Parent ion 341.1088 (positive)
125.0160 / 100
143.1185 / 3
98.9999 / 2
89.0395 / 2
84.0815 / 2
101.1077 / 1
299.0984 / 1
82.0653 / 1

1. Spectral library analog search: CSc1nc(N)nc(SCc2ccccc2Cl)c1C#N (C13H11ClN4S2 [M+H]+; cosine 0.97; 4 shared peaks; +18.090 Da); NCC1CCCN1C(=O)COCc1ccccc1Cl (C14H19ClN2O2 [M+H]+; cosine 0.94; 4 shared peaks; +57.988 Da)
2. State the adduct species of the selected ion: [M+H]+
3. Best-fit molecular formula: C16H21ClN2O2S
4. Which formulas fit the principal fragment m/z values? 125.0160 C7H6Cl+
5. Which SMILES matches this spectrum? CC(=O)N1CCC(CNC(=O)CSCc2ccc(Cl)cc2)C1
6. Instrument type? Bruker timsTOF Pro 2
7. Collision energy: 40 eV
8. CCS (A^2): 170.5
